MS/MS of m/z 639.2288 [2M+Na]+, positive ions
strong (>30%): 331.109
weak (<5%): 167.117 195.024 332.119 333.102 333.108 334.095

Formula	C15H20N2O3S
Smiles	Cc1noc(C)c1CN(C)CCS(=O)(=O)c1ccccc1
Name	[2-(benzenesulfonyl)ethyl][(3,5-dimethyl-1,2-oxazol-4-yl)methyl]methylamine
Instrument	Bruker timsTOF Pro 2
Collision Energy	20/40/60 eV combined
Ccs	234.0
